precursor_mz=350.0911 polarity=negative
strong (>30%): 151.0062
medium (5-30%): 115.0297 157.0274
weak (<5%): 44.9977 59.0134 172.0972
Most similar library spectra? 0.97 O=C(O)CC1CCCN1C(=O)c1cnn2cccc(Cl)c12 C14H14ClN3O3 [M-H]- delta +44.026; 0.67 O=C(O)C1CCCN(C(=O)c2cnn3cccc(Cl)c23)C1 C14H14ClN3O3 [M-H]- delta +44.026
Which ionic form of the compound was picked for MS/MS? [M-H]-
What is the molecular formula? C16H18ClN3O4
Give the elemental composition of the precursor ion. C16H17ClN3O4-
Fragmentation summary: 151.0062 C7H4ClN2-; 115.0297 C7H3N2-
2D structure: O=C(O)CCN(CC1CCCO1)C(=O)c1cnn2cccc(Cl)c12
Instrument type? Orbitrap ID-X
CE: NCE 60%
